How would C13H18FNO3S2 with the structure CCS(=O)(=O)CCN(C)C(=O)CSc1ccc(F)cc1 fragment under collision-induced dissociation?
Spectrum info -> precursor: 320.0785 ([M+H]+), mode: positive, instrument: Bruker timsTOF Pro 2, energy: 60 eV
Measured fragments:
Tall, >30%: 81.001 [CH5O2S+] 141.017 [C7H6FS+]
Medium, 5-30%: 75.023 [C6H3+] 77.038 [C6H5+] 89.040 95.029 [C6H4F+] 99.069 [C5H9NO+] 109.033 [C3H9O2S+] 109.046 [C7H6F+] 121.012 139.003 [C7H4FS+] 152.074 [C5H14NO2S+]
Short, <5%: 98.061 [C5H8NO+] 111.028 124.039 125.043
Ion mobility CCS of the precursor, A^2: 165.9
